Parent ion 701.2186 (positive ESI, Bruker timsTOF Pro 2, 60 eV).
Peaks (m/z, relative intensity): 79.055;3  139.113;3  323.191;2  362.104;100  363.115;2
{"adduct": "[2M+Na]+", "formula": "C16H21NO5S", "smiles": "O=C(O)c1ccc(S(=O)(=O)NC(C2CC2)C2CCCCO2)cc1"}
